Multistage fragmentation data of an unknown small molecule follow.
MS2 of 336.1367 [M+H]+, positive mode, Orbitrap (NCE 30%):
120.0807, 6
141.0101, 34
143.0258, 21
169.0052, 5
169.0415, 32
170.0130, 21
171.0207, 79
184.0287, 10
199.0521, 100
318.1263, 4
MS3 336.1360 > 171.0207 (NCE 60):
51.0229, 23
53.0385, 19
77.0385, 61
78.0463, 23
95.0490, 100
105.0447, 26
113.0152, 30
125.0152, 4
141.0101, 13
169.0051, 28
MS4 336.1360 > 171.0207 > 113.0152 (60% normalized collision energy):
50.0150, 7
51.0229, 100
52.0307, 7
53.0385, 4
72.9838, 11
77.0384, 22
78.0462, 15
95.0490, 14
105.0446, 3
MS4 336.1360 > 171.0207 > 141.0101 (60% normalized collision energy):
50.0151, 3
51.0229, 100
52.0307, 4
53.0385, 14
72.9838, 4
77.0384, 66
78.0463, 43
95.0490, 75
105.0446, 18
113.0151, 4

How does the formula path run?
C18H23ClNO3+ -(C10H15NO)-> C8H8ClO2+ -(C2H2O2)-> C6H6Cl+
C18H23ClNO3+ -(C10H15NO)-> C8H8ClO2+ -(CH2O)-> C7H6ClO+
Which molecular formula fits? C18H22ClNO3. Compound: 2-[(5-chloro-2-ethoxy-3-methoxybenzyl)amino]-1-phenylethanol. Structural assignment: CCOc1c(CNCC(O)c2ccccc2)cc(Cl)cc1OC.
